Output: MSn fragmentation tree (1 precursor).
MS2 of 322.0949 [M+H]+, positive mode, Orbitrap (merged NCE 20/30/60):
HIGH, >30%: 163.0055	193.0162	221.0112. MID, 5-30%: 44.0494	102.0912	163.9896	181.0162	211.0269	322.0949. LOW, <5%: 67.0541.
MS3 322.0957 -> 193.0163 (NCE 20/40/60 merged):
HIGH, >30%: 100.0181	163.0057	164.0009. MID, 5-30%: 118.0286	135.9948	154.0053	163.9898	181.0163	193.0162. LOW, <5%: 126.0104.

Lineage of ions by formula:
C15H17ClN3O3+ -(C6H11NO2)-> C9H6ClN2O+
1. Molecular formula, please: C15H16ClN3O3
2. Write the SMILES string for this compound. O=C(Cn1cnc2cc(Cl)ccc2c1=O)NCC1CCCO1
